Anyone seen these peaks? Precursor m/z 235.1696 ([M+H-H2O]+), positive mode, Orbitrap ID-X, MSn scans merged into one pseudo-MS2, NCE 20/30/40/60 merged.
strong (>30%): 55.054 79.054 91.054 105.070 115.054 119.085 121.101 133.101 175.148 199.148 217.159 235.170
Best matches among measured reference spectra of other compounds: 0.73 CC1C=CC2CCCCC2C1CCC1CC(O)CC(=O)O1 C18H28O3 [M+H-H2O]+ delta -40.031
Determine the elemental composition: C15H24O3
Peak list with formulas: 175.148 C13H19+; 121.101 C9H13+; 119.085 C9H11+
Compound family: Lipids and lipid-like molecules > Fatty Acyls > Fatty acids and conjugates
Structural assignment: C=C(C=CC(CCC(=O)O)C(C)C)CCC(C)=O
Name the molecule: (4S)-7-methylidene-10-oxo-4-(propan-2-yl)undec-5-enoic acid
